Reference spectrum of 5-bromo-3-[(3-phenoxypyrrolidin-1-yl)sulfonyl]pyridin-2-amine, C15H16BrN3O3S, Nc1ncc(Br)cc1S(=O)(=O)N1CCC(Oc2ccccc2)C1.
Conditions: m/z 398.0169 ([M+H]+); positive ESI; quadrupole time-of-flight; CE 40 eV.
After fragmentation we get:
> 30 %: m/z 170.956 [C5H4BrN2+]
5–30 %: m/z 70.067 [C4H8N+], 92.038 [C5H4N2+], 94.054 [C5H6N2+], 162.092 [C10H12NO+], 164.108 [C10H14NO+], 172.971 [C5H6BrN2+], 186.950, 188.967, 234.918 [C5H4BrN2O2S+], 236.934
≤ 5 %: m/z 143.946, 155.945 [C5H3BrN+], 187.959
